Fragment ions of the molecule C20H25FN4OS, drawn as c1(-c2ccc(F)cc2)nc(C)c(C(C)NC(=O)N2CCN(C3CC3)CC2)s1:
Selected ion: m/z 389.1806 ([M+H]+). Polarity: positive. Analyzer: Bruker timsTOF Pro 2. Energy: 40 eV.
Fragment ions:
# m/z;Relative intensity;ion
98.097;4;C6H12N+
99.027;2;
127.124;22;C7H15N2+
153.103;42;C8H13N2O+
194.045;29;C10H9FNS+
220.060;85;C12H11FNS+
263.066;100;C13H12FN2OS+
Collision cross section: 203.3
